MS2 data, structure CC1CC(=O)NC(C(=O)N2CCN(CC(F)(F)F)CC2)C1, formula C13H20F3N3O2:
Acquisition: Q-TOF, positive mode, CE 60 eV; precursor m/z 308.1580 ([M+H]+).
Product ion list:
high (above 30% of base peak): m/z 69.033, 106.046, 112.076, 126.053, 169.096
mid (5-30%): m/z 110.022, 138.054, 167.078
low (below 5%): m/z 80.031, 84.068, 112.038
CCS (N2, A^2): 173.6
